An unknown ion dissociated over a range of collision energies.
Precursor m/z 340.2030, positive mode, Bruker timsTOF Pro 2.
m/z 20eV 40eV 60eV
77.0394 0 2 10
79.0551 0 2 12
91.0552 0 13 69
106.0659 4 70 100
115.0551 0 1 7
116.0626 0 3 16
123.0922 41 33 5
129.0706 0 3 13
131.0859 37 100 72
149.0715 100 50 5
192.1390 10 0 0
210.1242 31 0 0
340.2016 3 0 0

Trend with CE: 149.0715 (C8H9N2O+) dominant early, 106.0659 (C7H8N+) dominant late.
Adduct	[M+H]+
Fragments	210.1242 C10H16N3O2+; 192.1390 C12H18NO+; 149.0715 C8H9N2O+; 131.0859 C10H11+; 129.0706 C10H9+; 123.0922 C7H11N2+; 116.0626 C9H8+; 106.0659 C7H8N+
Formula	C20H25N3O2
Smiles	C1CCC(N(CCO)C(=O)NCc2ncccc2C)c2ccccc21
